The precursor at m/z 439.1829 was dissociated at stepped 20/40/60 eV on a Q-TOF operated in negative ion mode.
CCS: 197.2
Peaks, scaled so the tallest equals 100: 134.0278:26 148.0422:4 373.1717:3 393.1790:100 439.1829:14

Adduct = [M+HCOO]-
Candidate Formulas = C16H28F2N4O3S (-0.8 ppm), C19H30N4OS2 (-3.6 ppm), C18H32Cl2F4 (+7.6 ppm), C19H32F2O2S2 (+8.9 ppm); 94 CHNOPSFCl formulas within 10 ppm
Formula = C16H28F2N4O3S
Groups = tertiary amine, sulfonamide, urea, piperidine, pyrrolidine
Smiles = O=C(NC1CCN(CC(F)F)C1)N1CCC(S(=O)(=O)N2CCCC2)CC1
